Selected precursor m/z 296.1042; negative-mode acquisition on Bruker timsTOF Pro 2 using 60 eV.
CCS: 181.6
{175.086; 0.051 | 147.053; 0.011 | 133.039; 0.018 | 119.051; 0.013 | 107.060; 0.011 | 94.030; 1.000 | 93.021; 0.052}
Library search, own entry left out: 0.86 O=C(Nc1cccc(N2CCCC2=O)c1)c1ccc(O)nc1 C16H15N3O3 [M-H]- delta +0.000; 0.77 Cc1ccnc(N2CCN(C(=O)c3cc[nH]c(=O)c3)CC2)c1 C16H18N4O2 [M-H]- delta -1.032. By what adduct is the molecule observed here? [M-H]-. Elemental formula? C16H15N3O3. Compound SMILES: O=C(Nc1ccc(N2CCCC2=O)cc1)c1ccc(O)nc1.
